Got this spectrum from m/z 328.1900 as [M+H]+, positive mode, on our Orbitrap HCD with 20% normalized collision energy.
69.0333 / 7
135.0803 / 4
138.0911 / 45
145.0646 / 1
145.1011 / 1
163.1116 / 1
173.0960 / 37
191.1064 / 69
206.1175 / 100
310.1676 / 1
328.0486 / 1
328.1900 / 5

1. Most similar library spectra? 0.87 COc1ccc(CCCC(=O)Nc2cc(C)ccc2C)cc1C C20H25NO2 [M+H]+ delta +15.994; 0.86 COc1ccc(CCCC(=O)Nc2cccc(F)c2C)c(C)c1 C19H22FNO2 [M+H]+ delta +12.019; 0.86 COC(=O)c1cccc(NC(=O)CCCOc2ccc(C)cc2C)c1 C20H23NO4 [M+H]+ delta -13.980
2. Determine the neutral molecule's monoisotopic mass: 327.1834
3. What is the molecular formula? C20H25NO3
4. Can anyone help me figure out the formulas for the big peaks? 206.1175 C12H16NO2+; 191.1064 C12H15O2+; 173.0960 C12H13O+; 138.0911 C8H12NO+; 69.0333 C4H5O+
5. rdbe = 9
6. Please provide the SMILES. CCc1ccc(OCCCC(=O)Nc2cc(C)ccc2OC)cc1
